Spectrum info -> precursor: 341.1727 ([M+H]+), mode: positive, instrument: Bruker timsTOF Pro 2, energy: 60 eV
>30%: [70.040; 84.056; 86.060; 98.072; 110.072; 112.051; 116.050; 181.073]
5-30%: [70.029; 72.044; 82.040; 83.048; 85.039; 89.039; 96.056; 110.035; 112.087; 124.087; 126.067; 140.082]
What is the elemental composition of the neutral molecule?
C17H20N6O2
Any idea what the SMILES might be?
CCn1cnnc1C1CN(C(=O)NCc2cccc(C#N)c2)CCO1
